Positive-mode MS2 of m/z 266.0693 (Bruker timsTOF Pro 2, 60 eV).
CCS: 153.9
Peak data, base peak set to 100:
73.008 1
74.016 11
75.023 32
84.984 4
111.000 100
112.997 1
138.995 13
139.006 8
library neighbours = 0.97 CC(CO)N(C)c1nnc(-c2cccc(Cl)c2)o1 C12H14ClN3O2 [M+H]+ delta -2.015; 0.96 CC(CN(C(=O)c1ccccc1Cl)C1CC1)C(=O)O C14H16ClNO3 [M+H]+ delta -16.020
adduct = [M+H]+
formula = C12H12ClN3O2
fragments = 138.995 C7H4ClO+, 111.000 C6H4Cl+, 75.023 C6H3+, 74.016 C6H2+
smiles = Cc1nc(CN(C)C(=O)c2ccccc2Cl)no1
